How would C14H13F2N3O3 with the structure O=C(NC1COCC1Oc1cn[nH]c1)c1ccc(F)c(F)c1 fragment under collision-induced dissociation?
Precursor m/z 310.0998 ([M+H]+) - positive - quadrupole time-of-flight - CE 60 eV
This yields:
mz,intensity,formula
113.021,100,C6H3F2+
141.020,72,C9H3NO+
131.032,5,
127.036,3,
142.019,3,
111.025,3,
CCS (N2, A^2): 163.9
